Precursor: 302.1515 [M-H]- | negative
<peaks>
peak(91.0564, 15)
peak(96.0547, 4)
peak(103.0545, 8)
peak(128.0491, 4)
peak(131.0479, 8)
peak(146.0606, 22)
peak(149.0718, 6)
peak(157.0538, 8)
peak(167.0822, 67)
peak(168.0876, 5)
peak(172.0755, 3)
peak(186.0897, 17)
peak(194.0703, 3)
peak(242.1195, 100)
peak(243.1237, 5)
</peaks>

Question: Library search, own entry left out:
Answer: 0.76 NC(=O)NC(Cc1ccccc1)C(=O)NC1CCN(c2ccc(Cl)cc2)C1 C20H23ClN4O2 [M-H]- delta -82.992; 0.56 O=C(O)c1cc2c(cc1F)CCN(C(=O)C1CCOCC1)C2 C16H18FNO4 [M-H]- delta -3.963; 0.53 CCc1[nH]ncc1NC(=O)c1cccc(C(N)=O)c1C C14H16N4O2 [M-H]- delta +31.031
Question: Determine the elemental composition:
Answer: C16H21N3O3
Question: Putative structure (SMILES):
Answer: C1CC2OC1CC2NC(=O)C(Cc1ccccc1)NC(N)=O
Question: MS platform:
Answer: Bruker timsTOF Pro 2
Question: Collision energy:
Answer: 40 eV
Question: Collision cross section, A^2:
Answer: 175.8
